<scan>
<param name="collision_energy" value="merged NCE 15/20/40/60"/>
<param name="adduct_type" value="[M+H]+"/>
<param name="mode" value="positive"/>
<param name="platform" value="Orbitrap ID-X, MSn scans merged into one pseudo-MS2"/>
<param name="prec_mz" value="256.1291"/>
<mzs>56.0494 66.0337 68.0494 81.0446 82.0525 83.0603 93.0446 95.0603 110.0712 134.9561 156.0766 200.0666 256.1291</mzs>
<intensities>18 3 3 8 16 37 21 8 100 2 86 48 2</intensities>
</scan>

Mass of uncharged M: 255.1219. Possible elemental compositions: C11H17N3O4 (-0.3 ppm), C9H19F2N3OS (+0.5 ppm), C11H23ClFNS (-2.2 ppm), C8H18FN3O5 (-4.8 ppm); 5 CHNOPSFCl formulas within 5 ppm. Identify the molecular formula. C11H17N3O4. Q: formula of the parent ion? C11H18N3O4+. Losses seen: C4H8 (butene) to 200.0666, C5H8O2 (a Boc group, as isobutene + CO2) to 156.0766. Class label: Carboxylic acids and derivatives / Amino acids, peptides, and analogues. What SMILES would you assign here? CC(C)(C)OC(=O)NC(Cc1cnc[nH]1)C(=O)O. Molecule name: Boc-His-OH.
